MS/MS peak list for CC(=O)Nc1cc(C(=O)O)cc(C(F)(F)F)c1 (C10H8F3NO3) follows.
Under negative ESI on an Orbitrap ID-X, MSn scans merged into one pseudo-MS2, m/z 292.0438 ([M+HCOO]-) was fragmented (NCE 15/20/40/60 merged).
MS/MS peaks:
• 41.9983 4
• 58.0296 6
• 100.0191 3
• 120.0253 8
• 160.0375 94
• 202.0479 100
• 246.0375 40
